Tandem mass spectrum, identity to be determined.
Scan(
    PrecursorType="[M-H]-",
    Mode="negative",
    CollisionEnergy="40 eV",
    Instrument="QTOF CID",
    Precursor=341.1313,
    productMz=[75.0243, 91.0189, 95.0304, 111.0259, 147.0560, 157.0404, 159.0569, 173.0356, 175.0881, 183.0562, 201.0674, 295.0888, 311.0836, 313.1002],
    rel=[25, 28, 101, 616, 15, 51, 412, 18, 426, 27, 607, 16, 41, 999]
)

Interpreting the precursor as [M-H]- gives M = 341.1313 + 1.0073, i.e. 342.1386 Da.
65 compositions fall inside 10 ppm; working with C19H19FN2O3 (+1.8 ppm; RDBE 11).
Fragment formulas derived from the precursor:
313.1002 C17H14FN2O3-, loss of ethylene (C2H4)
201.0674 C11H9N2O2-, loss of C8H9FO
175.0881 C10H11N2O-, loss of C9H7FO2
159.0569 C9H7N2O-, loss of C10H11FO2
157.0404 C9H5N2O-, loss of C10H13FO2
111.0259 C6H4FO-, loss of C13H14N2O2
95.0304 C6H4F-, loss of C13H14N2O3
Q: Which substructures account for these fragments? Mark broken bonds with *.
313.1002 *Oc1c(F)cccc1C(=O)Nc1ccc2c(c1)CCCC(=O)N2
201.0674 *C(=O)Nc1ccc2c(c1)CCCC(=O)N2
175.0881 *Nc1ccc2c(c1)CCCC(=O)N2
111.0259 *Oc1c(*)cccc1F
Answer: 2-ethoxy-3-fluoro-N-(2-oxo-2,3,4,5-tetrahydro-1H-1-benzazepin-7-yl)benzamide; C19H19FN2O3; CCOc1c(F)cccc1C(=O)Nc1ccc2c(c1)CCCC(=O)N2
